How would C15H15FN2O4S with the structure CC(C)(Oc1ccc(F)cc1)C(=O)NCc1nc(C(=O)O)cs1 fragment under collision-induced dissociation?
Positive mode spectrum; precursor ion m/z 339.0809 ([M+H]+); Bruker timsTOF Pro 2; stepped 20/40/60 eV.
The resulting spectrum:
95.030	137
111.986	290
113.040	114
141.012	576
141.997	601
153.072	469
171.023	114
181.043	202
199.054	149
209.038	999
227.049	878
339.081	112
